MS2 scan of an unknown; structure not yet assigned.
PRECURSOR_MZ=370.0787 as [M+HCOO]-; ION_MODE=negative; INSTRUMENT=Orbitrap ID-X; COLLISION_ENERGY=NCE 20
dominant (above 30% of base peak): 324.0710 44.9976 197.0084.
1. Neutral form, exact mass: 325.0805
2. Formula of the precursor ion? C13H16ClF3N3O4-
3. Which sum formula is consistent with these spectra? C12H15ClF3N3O2
4. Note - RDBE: 5
5. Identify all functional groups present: amide, pyrazole, trifluoromethyl, aryl chloride
6. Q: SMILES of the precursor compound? Cc1c(Cl)c(C(F)(F)F)nn1CC(=O)NCC1CCCO1
